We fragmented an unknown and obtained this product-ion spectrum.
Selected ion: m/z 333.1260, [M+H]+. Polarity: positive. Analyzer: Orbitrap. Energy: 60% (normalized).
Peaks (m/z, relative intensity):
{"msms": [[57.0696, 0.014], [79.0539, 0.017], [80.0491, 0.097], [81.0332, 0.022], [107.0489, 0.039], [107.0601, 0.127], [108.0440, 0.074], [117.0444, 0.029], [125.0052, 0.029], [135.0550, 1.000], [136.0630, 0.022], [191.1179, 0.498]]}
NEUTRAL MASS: 332.1195
PRECURSOR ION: C17H21N2O3S+
FRAGMENTS: 191.1179 C11H15N2O+, 135.0550 C7H7N2O+, 107.0601 C6H7N2+, 107.0489 C7H7O+
FORMULA: C17H20N2O3S
RDBE: 9
GROUPS: sulfonamide, benzene ring
SMILES: CCCCOc1ccc(C=NNS(=O)(=O)c2ccccc2)cc1
